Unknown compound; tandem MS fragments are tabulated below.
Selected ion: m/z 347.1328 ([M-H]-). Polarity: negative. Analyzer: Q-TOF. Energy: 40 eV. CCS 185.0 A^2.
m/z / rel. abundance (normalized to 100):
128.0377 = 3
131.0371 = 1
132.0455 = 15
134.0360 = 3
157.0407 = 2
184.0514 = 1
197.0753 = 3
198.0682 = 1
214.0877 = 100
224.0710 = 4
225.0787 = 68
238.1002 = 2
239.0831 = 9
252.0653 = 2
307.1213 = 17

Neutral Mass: 348.1398
Precursor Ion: C17H17F2N4O2-
Fragments: 307.1213 C17H15N4O2-, 225.0787 C12H9N4O-, 132.0455 C8H6NO-
Formula: C17H18F2N4O2
Rdbe: 10
Groups: amide; benzene ring; pyrazole
Smiles: Cc1[nH]nc(C(F)F)c1NC(=O)c1cccc(NC(=O)C2CC2C)c1
